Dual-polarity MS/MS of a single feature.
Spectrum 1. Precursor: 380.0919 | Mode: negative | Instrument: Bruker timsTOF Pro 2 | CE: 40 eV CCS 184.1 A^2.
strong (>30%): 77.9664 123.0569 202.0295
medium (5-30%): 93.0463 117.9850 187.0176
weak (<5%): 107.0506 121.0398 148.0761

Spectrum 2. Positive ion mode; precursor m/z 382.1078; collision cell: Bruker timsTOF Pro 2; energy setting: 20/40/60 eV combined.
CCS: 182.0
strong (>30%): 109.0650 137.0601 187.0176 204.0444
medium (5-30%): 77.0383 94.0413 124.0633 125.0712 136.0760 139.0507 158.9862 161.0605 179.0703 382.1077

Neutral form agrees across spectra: 381.0992 from 380.0919 as [M-H]-, 381.1005 from 382.1078 as [M+H]+.
Formula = C16H19N3O6S
Fragments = from the [M+H]+ precursor, 179.0703 C10H11O3+, 161.0605 C10H9O2+, 158.9862 C4H3N2O3S+, 137.0601 C8H9O2+, 109.0650 C7H9O+
Smiles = COc1cccc(C(CC(=O)O)NS(=O)(=O)c2cnn3c2OCCC3)c1
